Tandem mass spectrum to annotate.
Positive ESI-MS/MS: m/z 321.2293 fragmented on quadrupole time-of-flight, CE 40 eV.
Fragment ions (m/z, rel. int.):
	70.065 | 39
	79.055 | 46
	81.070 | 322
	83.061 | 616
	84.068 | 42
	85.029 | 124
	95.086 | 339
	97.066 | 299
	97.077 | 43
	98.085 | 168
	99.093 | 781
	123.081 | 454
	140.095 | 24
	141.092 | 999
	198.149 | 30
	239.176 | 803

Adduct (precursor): [M+H]+. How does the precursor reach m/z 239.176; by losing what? C4H6N2. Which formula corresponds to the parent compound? C17H28N4O2. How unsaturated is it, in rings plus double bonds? 6. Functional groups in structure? amide; tertiary amine; piperazine; imidazole. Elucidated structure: CN1CCN(C(=O)CCC2CCCCO2)CC1c1nccn1C.
